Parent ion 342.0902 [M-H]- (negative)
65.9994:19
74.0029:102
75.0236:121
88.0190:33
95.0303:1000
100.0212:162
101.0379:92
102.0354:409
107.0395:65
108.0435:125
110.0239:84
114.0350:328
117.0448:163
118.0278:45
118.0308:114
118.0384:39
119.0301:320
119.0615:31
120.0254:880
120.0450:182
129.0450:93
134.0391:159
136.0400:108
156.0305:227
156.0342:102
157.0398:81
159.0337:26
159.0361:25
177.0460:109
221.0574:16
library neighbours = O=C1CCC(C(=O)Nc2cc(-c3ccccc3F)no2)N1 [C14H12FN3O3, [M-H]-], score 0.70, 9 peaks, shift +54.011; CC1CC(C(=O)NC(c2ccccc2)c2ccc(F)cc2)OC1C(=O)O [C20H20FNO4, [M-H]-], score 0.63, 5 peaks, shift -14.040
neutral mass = 343.0968
formula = C17H14FN3O4
fragments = 120.0450 C7H6NO-, 114.0350 C8H4N-, 95.0303 C6H4F-
smiles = CC(NC(=O)c1ccoc1)C(=O)Nc1cc(-c2ccccc2F)no1
name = N-[3-(2-fluorophenyl)-1,2-oxazol-5-yl]-2-[(furan-3-yl)formamido]propanamide
instrument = Bruker timsTOF Pro 2
collision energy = 60 eV
ccs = 184.6
